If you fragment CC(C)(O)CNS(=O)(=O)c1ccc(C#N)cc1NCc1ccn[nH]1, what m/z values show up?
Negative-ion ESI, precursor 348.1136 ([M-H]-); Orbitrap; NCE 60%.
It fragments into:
strong (>30%): 117.0457 [C7H5N2-] 132.0566 181.0079 [C7H5N2O2S-] 196.0189 [C7H6N3O2S-]
medium (5-30%): 118.0295 131.0487 146.0721 268.0774
